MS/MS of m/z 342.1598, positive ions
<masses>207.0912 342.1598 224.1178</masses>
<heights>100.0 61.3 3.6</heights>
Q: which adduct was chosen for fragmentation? [M+H]+. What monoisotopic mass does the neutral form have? 341.1528. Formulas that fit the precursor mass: C22H19N3O (-0.8 ppm), C12H25FN3O5P (+2.7 ppm), C15H16FN9 (+3.7 ppm); 23 CHNOPSFCl formulas within 5 ppm. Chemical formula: C22H19N3O. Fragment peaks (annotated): 224.1178 C14H14N3+; 207.0912 C14H11N2+. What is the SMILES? O=C(Cc1ccccc1)NC(c1ccccc1)c1nc2ccccc2[nH]1. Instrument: Orbitrap ID-X. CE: 20% (normalized).
